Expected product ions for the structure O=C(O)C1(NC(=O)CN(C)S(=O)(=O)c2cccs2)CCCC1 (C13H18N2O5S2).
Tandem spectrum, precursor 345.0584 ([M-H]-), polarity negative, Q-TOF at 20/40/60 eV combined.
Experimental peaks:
82.9961   80 C4H3S-,
128.0718   9 C6H10NO2-,
146.9584   100 C4H3O2S2-,
153.1031   2 C8H13N2O-,
175.9844   2 C5H6NO2S2-,
197.0933   14 C9H13N2O3-,
345.0578   29 C13H17N2O5S2-
Ion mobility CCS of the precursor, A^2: 172.5
